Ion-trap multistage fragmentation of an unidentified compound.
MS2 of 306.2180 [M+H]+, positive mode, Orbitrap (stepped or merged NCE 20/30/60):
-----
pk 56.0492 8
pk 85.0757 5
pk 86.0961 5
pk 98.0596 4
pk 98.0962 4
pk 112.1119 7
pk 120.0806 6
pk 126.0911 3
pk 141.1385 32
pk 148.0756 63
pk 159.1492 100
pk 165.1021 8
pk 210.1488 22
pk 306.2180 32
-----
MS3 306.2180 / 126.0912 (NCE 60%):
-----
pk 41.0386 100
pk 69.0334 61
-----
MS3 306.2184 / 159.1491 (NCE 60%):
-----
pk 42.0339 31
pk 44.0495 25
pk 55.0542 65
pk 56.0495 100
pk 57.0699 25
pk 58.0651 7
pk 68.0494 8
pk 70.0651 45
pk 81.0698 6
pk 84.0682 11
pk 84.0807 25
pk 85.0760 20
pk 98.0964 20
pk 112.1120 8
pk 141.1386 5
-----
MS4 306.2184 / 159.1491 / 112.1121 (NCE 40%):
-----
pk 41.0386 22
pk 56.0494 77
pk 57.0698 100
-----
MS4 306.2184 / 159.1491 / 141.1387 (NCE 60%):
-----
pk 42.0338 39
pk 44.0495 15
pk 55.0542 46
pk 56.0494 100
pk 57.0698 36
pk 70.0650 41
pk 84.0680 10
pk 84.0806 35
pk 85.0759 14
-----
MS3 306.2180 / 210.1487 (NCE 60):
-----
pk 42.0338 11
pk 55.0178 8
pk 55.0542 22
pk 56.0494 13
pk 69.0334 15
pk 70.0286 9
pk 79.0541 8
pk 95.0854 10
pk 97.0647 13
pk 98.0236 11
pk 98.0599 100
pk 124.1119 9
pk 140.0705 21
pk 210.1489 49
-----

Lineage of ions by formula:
C17H28N3O2+, minus C10H16N2O gives C7H12NO+
C17H28N3O2+, minus C9H9NO gives C8H19N2O+, minus CH5NO gives C7H14N+
C17H28N3O2+, minus C9H9NO gives C8H19N2O+, minus H2O gives C8H17N2+
formula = C17H27N3O2
smiles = CC(C)(O)CN1CCN(C(=O)c2cc3c([nH]2)CCCC3)CC1
